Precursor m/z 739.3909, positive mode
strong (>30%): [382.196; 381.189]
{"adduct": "[2M+Na]+", "formula": "C19H26N4O3", "precursor_ion": "C38H52N8NaO6+", "smiles": "CCn1ccnc1C1OCCCC1C(=O)NCc1ccc(C)n(C)c1=O", "name": "(2R,3R)-N-[(1,6-dimethyl-2-oxo-1,2-dihydropyridin-3-yl)methyl]-2-(1-ethyl-1H-imidazol-2-yl)oxane-3-carboxamide", "instrument": "Bruker timsTOF Pro 2", "collision_energy": "40 eV", "ccs": "262.6"}
